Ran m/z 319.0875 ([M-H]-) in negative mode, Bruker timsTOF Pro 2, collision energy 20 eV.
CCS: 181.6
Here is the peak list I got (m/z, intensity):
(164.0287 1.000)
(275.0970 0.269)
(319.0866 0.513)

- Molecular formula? C14H16N4O3S
- 2D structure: Cn1cc(-c2ncc(C(=O)N3CCCC(C(=O)O)C3)s2)cn1
